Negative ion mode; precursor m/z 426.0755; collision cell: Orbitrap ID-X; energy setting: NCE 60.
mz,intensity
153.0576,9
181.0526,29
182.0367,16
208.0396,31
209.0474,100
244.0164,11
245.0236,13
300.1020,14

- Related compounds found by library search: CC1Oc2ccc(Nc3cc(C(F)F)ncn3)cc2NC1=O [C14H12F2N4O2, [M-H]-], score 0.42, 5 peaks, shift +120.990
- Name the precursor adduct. [M+HCOO]-
- Candidate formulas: C21H16ClNO4 (+1.3 ppm), C20H16NO5P (+1.8 ppm), C9H19ClF3N7S2 (-2.9 ppm), C11H17ClFN7O3S (-3.5 ppm), C11H22ClFNO8P (+4.6 ppm); 80 CHNOPSFCl formulas within 5 ppm
- Based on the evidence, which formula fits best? C21H16ClNO4
- Predicted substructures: carboxylic acid, amide, benzene ring, aryl chloride
- Give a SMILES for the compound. O=C(Nc1ccc(Cl)c(C(=O)O)c1)c1ccc(OCc2ccccc2)cc1
